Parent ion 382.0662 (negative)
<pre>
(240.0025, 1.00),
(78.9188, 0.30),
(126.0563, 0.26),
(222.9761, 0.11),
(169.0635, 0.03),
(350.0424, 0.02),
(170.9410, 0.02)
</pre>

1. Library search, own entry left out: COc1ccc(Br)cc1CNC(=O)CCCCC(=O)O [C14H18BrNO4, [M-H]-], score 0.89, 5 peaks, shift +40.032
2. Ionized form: [M-H]-
3. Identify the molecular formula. C17H22BrNO4
4. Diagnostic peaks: 78.9188 = bromide
5. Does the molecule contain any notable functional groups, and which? carboxylic acid; amide; methoxy; benzene ring; pyrrolidine; aryl bromide
6. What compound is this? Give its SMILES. COc1ccc(Br)cc1C1CCCN1C(=O)CC(C)CC(=O)O
7. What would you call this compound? 5-[2-(5-bromo-2-methoxyphenyl)pyrrolidin-1-yl]-3-methyl-5-oxopentanoic acid
8. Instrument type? Bruker timsTOF Pro 2
9. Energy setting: 40 eV
10. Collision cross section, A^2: 191.9
